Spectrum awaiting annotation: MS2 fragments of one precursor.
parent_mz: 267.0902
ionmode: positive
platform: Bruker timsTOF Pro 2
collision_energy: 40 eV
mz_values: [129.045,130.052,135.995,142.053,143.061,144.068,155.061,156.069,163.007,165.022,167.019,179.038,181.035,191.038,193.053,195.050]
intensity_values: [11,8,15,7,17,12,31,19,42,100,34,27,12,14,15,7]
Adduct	[M+H]+
Precursor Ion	C13H16ClN2O2+
Fragments	193.053 C10H10ClN2+; 179.038 C9H8ClN2+; 165.022 C8H6ClN2+; 163.007 C8H4ClN2+; 156.069 C10H8N2+; 155.061 C10H7N2+; 143.061 C9H7N2+; 135.995 C7H3ClN+
Formula	C13H15ClN2O2
Name	2-chloro-4-[2-(methoxymethyl)morpholin-4-yl]benzonitrile
Smiles	COCC1CN(c2ccc(C#N)c(Cl)c2)CCO1
